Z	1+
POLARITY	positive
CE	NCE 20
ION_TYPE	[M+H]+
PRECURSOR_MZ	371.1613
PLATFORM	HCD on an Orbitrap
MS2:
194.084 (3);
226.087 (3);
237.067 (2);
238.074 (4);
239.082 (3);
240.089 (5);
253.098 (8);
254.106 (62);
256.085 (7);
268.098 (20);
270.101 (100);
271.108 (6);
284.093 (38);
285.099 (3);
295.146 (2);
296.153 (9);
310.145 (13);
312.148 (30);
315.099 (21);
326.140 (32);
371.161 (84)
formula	C20H22N2O5
smiles	COC(=O)c1c(C)nc(C)c(C(=O)OCC(C)C)c1-c1ccccc1N=O
name	Dehydronitrosonisoldipine
